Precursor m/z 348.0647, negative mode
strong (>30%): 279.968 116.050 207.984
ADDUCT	[M+Cl]-
NEUTRAL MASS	313.0950
FORMULA	C17H15NO5
FRAGMENTS	116.050 C8H6N-
GROUPS	lactone, amide, benzene ring
SMILES	CC(=O)Nc1ccc(OC2(C)OC(=O)c3ccccc3O2)cc1
NAME	Parcetasal
INSTRUMENT	Orbitrap ID-X
COLLISION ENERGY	NCE 15/20/60 merged
